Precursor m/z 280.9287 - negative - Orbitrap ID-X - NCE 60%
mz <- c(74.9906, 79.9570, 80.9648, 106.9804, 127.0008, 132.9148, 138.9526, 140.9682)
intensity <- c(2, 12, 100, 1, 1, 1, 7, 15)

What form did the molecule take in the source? [M-H]-. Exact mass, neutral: 281.9360. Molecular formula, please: C4H10O6S4. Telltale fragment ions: 79.9570 = SO3 radical anion. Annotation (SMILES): O=S(=O)(O)CCSSCCS(=O)(=O)O.
